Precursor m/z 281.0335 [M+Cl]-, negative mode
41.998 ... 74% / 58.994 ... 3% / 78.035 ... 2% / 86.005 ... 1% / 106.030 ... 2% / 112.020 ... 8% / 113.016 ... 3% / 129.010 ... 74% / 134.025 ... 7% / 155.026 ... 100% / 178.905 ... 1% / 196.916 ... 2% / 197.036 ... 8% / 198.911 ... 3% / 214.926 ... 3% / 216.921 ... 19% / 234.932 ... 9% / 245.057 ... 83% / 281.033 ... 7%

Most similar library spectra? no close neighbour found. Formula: C9H11FN2O5. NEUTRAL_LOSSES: ClH (hydrogen chloride) to 245.057. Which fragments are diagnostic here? 41.998 = cyanate. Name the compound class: Nucleosides, nucleotides, and analogues > Pyrimidine nucleosides > Pyrimidine 2-deoxyribonucleosides. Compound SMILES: n1(C2CC(O)C(CO)O2)cc(F)c(=O)[nH]c1=O. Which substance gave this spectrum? floxuridine. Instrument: Orbitrap ID-X, MSn scans merged into one pseudo-MS2. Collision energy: stepped or merged NCE 15/20/40/60.
